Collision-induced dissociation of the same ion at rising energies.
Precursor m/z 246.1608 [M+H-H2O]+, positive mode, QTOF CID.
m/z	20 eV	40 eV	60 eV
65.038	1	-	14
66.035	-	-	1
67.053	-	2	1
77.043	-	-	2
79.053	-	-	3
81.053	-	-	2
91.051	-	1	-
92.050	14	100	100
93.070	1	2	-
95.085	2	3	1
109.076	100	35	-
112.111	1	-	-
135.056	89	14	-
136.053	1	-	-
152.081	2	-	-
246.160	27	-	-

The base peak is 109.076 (C6H9N2+) when the collision energy is low and 92.050 (C6H6N+) when it is high.
- Which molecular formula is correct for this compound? C14H21N3O2
- Structure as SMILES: O=C(NCc1ccccn1)NCC1(O)CCCCC1
- Name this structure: 3-[(1-hydroxycyclohexyl)methyl]-1-[(pyridin-2-yl)methyl]urea
